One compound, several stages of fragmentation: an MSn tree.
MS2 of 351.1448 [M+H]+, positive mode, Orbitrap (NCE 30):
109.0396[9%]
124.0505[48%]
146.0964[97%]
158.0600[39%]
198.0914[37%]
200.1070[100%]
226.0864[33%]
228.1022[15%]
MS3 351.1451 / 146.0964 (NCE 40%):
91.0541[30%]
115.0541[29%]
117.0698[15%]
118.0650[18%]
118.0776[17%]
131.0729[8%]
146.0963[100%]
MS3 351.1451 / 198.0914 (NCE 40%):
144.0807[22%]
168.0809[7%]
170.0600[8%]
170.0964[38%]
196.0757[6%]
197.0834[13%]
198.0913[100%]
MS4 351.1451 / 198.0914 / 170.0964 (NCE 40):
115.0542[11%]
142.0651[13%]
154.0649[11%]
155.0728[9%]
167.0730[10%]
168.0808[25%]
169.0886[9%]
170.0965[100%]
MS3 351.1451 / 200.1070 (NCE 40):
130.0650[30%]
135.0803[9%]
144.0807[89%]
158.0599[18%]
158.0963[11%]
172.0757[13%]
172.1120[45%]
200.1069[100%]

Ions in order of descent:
C19H19N4O3+, minus C9H7N3O3 gives C10H12N+
C19H19N4O3+, minus C6H7N3O2 gives C13H12NO+, minus CO gives C12H12N+
C19H19N4O3+, minus C6H5N3O2 gives C13H14NO+
What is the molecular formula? C19H18N4O3
Q: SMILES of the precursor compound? Cc1nc(-c2noc(C3CC(=O)N(c4ccc5c(c4)CCC5)C3)n2)co1
